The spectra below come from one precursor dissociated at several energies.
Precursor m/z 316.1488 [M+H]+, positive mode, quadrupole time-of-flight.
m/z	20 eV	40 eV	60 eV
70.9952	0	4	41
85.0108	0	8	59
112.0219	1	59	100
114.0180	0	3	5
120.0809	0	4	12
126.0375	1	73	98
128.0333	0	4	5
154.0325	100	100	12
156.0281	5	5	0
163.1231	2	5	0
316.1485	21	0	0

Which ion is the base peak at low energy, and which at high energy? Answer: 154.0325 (C7H8NOS+) and 112.0219 (C5H6NS+), respectively.
1. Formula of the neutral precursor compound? C17H21N3OS
2. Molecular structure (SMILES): C1CN(C(=O)CCc2csc(C)n2)CCN1c1ccccc1
